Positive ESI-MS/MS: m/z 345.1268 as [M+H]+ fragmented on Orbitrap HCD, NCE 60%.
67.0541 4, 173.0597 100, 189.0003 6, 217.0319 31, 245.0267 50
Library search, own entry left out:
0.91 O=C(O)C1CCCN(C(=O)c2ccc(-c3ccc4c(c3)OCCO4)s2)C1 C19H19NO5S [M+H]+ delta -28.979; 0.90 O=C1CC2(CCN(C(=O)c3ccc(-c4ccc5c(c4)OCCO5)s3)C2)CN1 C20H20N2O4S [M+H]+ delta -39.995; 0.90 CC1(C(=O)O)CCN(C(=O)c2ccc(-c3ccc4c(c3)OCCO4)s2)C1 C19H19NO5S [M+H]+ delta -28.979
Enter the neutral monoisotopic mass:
344.1195
Formula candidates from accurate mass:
C18H20N2O3S (+0.2 ppm), C10H16N8O6 (+0.7 ppm), C11H26ClN4O2PS (-2.1 ppm); 41 CHNOPSFCl formulas within 5 ppm
Empirical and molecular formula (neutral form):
C18H20N2O3S
Assigned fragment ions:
245.0267 C13H9O3S+, 217.0319 C12H9O2S+, 189.0003 C10H5O2S+, 67.0541 C5H7+
Ring/double-bond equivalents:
10
SMILES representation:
c1cc(-c2ccc3c(c2)OCCO3)sc1C(=O)NCC(N)C1CC1
